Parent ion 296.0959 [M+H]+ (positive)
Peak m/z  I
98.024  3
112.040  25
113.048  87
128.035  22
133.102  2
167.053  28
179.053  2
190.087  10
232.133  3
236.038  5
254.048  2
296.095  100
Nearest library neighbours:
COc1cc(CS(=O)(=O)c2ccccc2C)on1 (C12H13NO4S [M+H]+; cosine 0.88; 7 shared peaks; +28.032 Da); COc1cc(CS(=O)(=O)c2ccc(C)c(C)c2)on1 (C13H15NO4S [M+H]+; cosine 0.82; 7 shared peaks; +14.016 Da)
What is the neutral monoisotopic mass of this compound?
295.0878
Formula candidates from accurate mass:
C9H12F3N5O3 (-2.0 ppm), C14H17NO4S (+2.7 ppm), C10H17NO9 (-5.8 ppm), C15H18FNS2 (+7.3 ppm); 35 CHNOPSFCl formulas within 10 ppm
So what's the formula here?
C14H17NO4S
Assign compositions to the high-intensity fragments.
236.038 C11H10NO3S+; 167.053 C9H11OS+; 113.048 C5H7NO2+; 112.040 C5H6NO2+; 98.024 C4H4NO2+
List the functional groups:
sulfone, methoxy, benzene ring
Structure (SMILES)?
COc1cc(CS(=O)(=O)c2ccc(C(C)C)cc2)on1
Structure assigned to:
3-methoxy-5-{[4-(propan-2-yl)benzenesulfonyl]methyl}-1,2-oxazole
MS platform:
Bruker timsTOF Pro 2
Collision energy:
20 eV
Collision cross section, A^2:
173.8
